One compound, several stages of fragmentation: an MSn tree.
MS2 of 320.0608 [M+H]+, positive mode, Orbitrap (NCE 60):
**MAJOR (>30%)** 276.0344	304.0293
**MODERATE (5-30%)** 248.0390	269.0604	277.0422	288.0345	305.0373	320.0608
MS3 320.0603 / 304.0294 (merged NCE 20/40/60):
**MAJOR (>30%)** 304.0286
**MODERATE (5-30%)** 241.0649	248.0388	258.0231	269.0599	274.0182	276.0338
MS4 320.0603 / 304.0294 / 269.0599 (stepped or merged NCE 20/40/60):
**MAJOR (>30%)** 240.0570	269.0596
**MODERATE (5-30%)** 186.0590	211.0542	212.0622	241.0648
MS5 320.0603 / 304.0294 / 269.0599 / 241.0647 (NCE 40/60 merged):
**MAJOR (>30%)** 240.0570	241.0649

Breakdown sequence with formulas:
C15H12ClFN3O2+, minus CH4 gives C14H8ClFN3O2+, minus Cl gives C14H8FN3O2+, minus CO gives C13H8FN3O+
1. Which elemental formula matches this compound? C15H11ClFN3O2
2. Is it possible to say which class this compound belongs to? Benzodiazines
3. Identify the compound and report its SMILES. COc1cc2ncnc(Nc3ccc(F)c(Cl)c3)c2cc1O
